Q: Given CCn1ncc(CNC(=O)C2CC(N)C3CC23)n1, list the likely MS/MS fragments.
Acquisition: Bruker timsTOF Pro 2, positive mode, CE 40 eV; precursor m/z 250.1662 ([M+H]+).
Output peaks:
77.040: 13 = C6H5+ / 79.055: 23 = C6H7+ / 82.041: 23 = C3H4N3+ / 107.050: 2 = C7H7O+ / 110.072: 100 = C5H8N3+
